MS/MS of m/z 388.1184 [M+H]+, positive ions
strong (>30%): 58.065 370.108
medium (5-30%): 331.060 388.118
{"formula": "C18H18ClN5O3", "groups": "amide, alcohol, benzene ring, pyrazole, aryl chloride", "smiles": "CC(CO)NC(=O)c1cc(-c2ccc(Cl)cc2)nn(-c2cnn(C)c2)c1=O", "instrument": "Orbitrap ID-X", "collision_energy": "NCE 15"}
